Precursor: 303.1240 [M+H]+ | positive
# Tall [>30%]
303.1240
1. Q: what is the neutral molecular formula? C18H14N4O
2. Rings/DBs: 14
3. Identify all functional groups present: aniline nitrogen, benzene ring, pyridine
4. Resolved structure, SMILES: c12ncccc1oc(-c1ccc(NCc3ccccn3)cc1)n2
5. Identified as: 4-([1,3]oxazolo[4,5-b]pyridin-2-yl)-N-(pyridin-2-ylmethyl)aniline
6. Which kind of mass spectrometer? Orbitrap ID-X
7. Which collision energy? NCE 20%
